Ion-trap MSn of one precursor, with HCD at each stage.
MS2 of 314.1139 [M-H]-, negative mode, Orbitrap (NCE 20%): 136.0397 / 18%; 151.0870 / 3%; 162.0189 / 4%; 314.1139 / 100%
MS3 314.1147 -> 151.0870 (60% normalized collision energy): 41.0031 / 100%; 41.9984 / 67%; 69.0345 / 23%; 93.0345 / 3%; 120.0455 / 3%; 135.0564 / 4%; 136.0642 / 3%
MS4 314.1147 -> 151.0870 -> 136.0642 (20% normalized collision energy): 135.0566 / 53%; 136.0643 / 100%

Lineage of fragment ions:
C16H16N3O4- -(C8H5NO3)-> C8H11N2O- -(CH3)-> C7H8N2O-
{"formula": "C16H17N3O4", "smiles": "CCc1n[nH]c(=O)c(C(=O)Nc2ccc(C(=O)O)cc2)c1CC"}
